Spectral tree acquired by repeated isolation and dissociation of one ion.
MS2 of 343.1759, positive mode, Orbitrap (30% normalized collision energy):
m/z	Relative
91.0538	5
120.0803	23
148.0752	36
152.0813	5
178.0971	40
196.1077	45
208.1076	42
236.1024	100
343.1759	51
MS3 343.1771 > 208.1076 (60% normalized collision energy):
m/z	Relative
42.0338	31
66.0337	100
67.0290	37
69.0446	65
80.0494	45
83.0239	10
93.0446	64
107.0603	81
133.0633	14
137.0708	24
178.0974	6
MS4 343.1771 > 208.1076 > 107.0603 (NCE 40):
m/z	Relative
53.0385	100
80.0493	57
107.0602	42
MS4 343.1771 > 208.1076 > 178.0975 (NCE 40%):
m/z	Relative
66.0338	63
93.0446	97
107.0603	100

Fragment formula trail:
C18H23N4O3+ -(C8H9NO)-> C10H14N3O2+ -(C4H7NO2)-> C6H7N2+
C18H23N4O3+ -(C8H9NO)-> C10H14N3O2+ -(CH2O)-> C9H12N3O+
Ionized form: [M+H]+. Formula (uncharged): C18H22N4O3. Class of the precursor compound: Benzene and substituted derivatives / Anilides. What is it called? N-METHYL-2-[4-METHYL-2-(MORPHOLIN-4-YL)-6-OXO-1,6-DIHYDROPYRIMIDIN-1-YL]-N-PHENYLACETAMIDE. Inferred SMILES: C1CN(c2nc(C)cc(=O)n2CC(=O)N(C)c2ccccc2)CCO1.
